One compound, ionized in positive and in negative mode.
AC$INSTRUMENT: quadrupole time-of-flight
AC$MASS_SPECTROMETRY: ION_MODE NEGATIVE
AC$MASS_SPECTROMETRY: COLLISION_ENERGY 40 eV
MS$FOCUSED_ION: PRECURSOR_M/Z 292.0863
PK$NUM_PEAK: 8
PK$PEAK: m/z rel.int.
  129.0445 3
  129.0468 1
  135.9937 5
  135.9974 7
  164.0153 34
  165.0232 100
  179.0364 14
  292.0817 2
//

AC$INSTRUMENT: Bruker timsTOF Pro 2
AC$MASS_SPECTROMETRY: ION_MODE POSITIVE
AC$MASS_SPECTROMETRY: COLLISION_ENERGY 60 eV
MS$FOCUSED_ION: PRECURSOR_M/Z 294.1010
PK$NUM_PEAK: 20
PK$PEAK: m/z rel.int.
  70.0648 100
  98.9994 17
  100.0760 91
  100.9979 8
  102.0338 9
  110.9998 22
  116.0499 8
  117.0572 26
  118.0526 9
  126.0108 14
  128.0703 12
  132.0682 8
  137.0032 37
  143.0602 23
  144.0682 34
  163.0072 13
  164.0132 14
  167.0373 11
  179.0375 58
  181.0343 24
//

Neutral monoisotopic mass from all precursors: 293.0936 from 292.0863 as [M-H]-; 293.0937 from 294.1010 as [M+H]+.
{"formula": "C14H16ClN3O2", "fragments": "from the [M+H]+ precursor, 179.0375 C9H8ClN2+; 144.0682 C9H8N2+; 143.0602 C9H7N2+; 100.0760 C5H10NO+; 70.0648 C4H8N+", "smiles": "Cn1c(CN2CCCC2C(=O)O)nc2cc(Cl)ccc21"}
